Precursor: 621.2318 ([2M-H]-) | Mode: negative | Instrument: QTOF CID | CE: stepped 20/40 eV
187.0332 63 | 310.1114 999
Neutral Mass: 311.1194
Formula: C13H15F2N5O2
